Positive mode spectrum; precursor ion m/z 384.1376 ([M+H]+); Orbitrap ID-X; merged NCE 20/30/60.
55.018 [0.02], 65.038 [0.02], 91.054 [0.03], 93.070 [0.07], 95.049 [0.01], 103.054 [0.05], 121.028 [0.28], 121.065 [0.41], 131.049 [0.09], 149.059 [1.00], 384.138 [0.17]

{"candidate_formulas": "C20H21N3O3S (-0.1 ppm), C13H21N9OS2 (-1.9 ppm), C25H18FNO2 (-4.8 ppm); 60 CHNOPSFCl formulas within 5 ppm", "formula": "C20H21N3O3S", "fragments": "149.059 C9H9O2+, 131.049 C9H7O+, 121.065 C8H9O+, 121.028 C7H5O2+, 93.070 C7H9+", "smiles": "CCOc1ccccc1C(=O)N1CCC(c2nnc(-c3ccsc3)o2)CC1"}
